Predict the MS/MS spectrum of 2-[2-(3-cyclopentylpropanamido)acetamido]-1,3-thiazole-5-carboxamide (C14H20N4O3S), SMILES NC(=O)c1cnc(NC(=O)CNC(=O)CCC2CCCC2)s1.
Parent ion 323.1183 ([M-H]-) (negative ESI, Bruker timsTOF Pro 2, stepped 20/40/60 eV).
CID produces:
99.003 : 57%, 114.997 : 22%, 122.036 : 18%, 142.008 : 100%, 156.024 : 4%, 165.042 : 3%, 180.103 : 2%, 182.003 : 2%, 199.029 : 26%, 323.118 : 93%
